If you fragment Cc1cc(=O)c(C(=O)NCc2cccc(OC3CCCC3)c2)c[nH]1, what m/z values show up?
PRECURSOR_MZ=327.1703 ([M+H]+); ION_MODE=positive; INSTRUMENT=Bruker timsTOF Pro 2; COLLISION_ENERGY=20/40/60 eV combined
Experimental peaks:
{77.0387, 23}
{79.0544, 8}
{107.0495, 100}
{136.0399, 9}
{175.1124, 59}
{259.1084, 13}
{327.1709, 25}
CCS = 192.5
